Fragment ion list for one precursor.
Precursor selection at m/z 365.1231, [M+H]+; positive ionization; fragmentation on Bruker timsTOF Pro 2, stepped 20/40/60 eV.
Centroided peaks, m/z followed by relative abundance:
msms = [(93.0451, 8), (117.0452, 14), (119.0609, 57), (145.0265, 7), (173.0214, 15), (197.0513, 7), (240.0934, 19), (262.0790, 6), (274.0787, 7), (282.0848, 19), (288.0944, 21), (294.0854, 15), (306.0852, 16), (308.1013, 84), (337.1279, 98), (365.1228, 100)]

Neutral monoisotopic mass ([M+H]+): 365.1231 - 1.0073 = 364.1158 Da
Elemental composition C17H15F3N4O2 (+3.1 ppm, RDBE 11), picked from 116 formulas within 10 ppm.
Explaining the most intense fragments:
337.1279 C16H16F3N4O+, loss of carbon monoxide (CO)
308.1013 C15H13F3N3O+, loss of C2H3NO
288.0944 C15H12F2N3O+, loss of C2H4FNO
282.0848 C13H11F3N3O+, loss of C4H5NO
119.0609 C7H7N2+, loss of C10H9F3N2O2
Explained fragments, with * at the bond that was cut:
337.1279 *CN(CCN*)c1ccc(NC(=O)c2ccccc2C(F)(F)F)cn1
282.0848 *N(*)c1ccc(NC(=O)c2ccccc2C(F)(F)F)cn1
Result: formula C17H15F3N4O2, SMILES c1cccc(C(F)(F)F)c1C(=O)Nc1ccc(N2CCNC(=O)C2)nc1
